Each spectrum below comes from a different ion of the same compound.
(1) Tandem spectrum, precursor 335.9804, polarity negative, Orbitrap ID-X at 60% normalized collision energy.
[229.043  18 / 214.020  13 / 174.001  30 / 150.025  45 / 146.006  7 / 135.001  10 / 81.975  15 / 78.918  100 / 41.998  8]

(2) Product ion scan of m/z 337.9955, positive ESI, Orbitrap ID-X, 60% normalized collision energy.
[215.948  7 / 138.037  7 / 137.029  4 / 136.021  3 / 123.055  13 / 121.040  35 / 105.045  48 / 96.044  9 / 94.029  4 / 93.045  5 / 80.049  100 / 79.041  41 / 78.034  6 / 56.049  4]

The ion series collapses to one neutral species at 336.9877 from 335.9804 as [M-H]-, 336.9882 from 337.9955 as [M+H]+.
{"formula": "C13H12BrN3OS", "fragments": "from the [M+H]+ precursor, 123.055 C6H7N2O+; 121.040 C6H5N2O+; 105.045 C6H5N2+; 80.049 C5H6N+; 79.041 C5H5N+", "smiles": "CCC(=NNC(=O)c1cccnc1)c1ccc(Br)s1"}
